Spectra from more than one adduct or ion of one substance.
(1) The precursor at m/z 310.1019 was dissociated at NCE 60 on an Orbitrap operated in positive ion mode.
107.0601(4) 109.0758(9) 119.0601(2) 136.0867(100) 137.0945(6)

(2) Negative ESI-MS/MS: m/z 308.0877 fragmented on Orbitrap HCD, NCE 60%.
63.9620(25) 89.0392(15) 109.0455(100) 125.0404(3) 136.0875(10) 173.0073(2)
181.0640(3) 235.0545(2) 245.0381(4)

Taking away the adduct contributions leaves 309.0946 from 310.1019 as [M+H]+; 309.0950 from 308.0877 as [M-H]-.
FORMULA: C14H16FN3O2S
FRAGMENTS: from the [M-H]- precursor, 245.0381 C12H9N2O2S-; 136.0875 C7H10N3-; 109.0455 C7H6F-; 89.0392 C7H5-; 63.9620 O2S-
SMILES: Cc1ccc(S(=O)(=O)Nc2c3c(nn2C)CCC3)c(F)c1
